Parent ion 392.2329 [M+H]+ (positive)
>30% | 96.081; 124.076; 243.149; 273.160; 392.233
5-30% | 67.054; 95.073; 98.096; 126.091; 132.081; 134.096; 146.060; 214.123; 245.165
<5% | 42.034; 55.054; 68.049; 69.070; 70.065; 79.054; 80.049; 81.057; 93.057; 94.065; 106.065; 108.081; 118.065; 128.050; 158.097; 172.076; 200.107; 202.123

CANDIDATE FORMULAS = C14H27F2N9O2 (+0.1 ppm), C16H30F5N3O2 (-0.5 ppm), C16H33N5O4S (+0.8 ppm), C24H29N3O2 (-0.9 ppm); 22 CHNOPSFCl formulas within 5 ppm
FORMULA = C24H29N3O2
PRECURSOR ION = C24H30N3O2+
FRAGMENTS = 273.160 C16H21N2O2+; 245.165 C15H21N2O+; 243.149 C15H19N2O+; 146.060 C9H8NO+; 126.091 C7H12NO+; 124.076 C7H10NO+; 96.081 C6H10N+; 95.073 C6H9N+
SMILES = C1CC(C(=O)N2CCc3ccccc32)CCN1CC(=O)Nc1cc(C)cc(C)c1
INSTRUMENT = Orbitrap ID-X, MSn scans merged into one pseudo-MS2
COLLISION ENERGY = NCE 20/30/40/60 merged
